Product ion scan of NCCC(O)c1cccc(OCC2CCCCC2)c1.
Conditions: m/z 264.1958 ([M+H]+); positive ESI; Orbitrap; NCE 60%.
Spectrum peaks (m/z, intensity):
high, >30%: 55.054; 93.070; 121.065
mid, 5-30%: 91.054; 95.049; 97.101; 103.054
low, <5%: 69.070; 77.038
